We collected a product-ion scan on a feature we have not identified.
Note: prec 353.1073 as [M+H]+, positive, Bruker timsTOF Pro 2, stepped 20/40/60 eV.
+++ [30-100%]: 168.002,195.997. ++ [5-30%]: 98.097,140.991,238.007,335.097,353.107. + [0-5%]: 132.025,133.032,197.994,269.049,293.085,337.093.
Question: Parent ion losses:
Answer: H2O (water) to 335.097
Question: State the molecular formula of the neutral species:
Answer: C17H18ClFN2O3
Question: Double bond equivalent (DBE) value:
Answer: 9
Question: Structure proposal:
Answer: Cc1onc(-c2c(F)cccc2Cl)c1C(=O)N(C)C1CCCC1O
